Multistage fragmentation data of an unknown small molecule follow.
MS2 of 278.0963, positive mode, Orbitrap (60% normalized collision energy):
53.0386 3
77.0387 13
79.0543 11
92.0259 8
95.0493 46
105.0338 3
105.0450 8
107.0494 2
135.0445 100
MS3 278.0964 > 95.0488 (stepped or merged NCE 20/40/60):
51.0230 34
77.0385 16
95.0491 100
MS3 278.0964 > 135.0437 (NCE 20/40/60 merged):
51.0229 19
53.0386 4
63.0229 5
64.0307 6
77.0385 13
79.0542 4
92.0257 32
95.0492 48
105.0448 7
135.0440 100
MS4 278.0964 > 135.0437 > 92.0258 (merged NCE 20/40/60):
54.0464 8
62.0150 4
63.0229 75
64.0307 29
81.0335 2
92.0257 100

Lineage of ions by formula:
C13H16N3O2S+ -(C7H9N3OS)-> C6H7O+
C13H16N3O2S+ -(C5H9N3S)-> C8H7O2+ -(C2H3O)-> C6H4O+
Adduct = [M+H]+
Formula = C13H15N3O2S
Smiles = CCCc1nnc(NC(=O)c2ccccc2OC)s1
